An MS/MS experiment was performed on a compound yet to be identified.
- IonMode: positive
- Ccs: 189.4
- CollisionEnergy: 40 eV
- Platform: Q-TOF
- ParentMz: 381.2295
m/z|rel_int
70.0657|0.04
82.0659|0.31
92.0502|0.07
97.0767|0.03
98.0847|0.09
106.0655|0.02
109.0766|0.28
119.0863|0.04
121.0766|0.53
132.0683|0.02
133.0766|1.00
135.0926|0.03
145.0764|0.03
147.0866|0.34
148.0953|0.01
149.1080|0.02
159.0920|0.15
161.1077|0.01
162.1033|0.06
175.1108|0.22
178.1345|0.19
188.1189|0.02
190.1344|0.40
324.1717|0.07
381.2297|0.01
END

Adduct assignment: [M+H]+
Exact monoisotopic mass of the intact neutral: 380.2212
Formula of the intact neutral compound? C22H28N4O2
Please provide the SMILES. Cc1cc2c(cc1C)OC(C(=O)NCc1cccnc1N1CCN(C)CC1)C2
